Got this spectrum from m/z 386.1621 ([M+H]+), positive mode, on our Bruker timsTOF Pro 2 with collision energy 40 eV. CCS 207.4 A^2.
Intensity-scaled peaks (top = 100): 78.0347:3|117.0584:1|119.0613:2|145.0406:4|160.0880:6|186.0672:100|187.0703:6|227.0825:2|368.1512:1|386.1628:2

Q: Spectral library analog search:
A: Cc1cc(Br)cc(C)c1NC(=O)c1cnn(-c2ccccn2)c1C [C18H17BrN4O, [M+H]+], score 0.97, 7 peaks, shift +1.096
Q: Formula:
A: C22H19N5O2
Q: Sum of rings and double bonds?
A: 16
Q: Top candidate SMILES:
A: Cc1ccc(Oc2ccc(NC(=O)c3cnn(-c4ccccn4)c3C)cc2)nc1
